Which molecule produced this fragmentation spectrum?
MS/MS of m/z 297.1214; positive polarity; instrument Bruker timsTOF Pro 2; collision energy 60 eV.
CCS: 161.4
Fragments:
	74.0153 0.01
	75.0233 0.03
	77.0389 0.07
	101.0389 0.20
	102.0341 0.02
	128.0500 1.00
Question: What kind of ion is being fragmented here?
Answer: [M+H]+
Question: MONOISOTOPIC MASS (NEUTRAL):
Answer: 296.1136
Question: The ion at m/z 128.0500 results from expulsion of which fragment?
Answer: C6H10F3NO
Question: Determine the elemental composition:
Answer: C15H15F3N2O
Question: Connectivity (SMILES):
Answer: CCN(CCC(F)(F)F)C(=O)c1ccc2ccccc2n1
Question: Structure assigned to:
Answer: N-ethyl-N-(3,3,3-trifluoropropyl)quinoline-2-carboxamide
